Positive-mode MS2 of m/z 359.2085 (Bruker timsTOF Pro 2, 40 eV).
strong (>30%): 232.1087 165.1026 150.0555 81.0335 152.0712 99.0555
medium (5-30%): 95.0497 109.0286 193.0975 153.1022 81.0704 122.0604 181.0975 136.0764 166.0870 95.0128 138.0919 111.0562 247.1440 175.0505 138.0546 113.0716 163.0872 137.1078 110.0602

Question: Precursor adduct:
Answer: [M+H]+
Question: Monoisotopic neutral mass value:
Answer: 358.2005
Question: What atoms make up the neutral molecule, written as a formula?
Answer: C19H26N4O3
Question: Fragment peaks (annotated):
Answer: 232.1087 C12H14N3O2+, 165.1026 C9H13N2O+, 152.0712 C8H10NO2+, 150.0555 C8H8NO2+, 81.0335 C5H5O+
Question: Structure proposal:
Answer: CN1CCN(C(=O)c2ccc(Cn3cccn3)o2)CCC12CCOCC2
